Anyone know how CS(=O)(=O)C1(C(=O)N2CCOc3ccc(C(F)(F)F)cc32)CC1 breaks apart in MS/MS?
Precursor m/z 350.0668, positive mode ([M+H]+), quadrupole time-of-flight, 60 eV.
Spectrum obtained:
	78.985 : 100
	147.012 : 27
	85.029 : 18
	62.990 : 12
	242.079 : 10
	188.032 : 9
	69.034 : 6
	68.026 : 6
